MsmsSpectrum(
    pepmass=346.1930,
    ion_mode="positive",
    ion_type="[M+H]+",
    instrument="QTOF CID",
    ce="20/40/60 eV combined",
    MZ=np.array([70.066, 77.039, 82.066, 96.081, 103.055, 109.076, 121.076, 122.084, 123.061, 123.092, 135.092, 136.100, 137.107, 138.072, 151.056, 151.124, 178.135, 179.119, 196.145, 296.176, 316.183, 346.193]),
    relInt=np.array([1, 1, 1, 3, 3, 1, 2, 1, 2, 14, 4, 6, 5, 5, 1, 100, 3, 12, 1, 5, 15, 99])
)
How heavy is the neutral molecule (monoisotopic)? 345.1853
What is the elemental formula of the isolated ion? C19H25FN3O2+
Main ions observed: 316.183 C18H23FN3O+, 136.100 C8H12N2+, 123.092 C7H11N2+
Looking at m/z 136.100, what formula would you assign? C8H12N2+
What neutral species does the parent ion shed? CH2O (formaldehyde) to 316.183
Assigned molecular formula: C19H24FN3O2
Q: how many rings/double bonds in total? 9
Which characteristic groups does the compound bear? amide; benzene ring; pyrazole; aryl fluoride
Molecular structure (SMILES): CCc1nn(C)c(CC)c1CC(=O)NC1(c2ccccc2F)COC1
